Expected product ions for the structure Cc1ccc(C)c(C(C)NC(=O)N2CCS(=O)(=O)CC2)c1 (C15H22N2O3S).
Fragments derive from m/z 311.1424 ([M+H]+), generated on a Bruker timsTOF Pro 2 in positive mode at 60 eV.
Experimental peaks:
70.0296/4, 77.0392/16, 78.9852/2, 79.0549/15, 91.0548/66, 93.0706/8, 103.0547/13, 105.0703/100, 107.0859/6, 115.0546/46, 117.0702/49, 118.0777/35, 129.0704/4, 131.0858/47, 133.1015/63, 136.0431/5
Collision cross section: 176.3
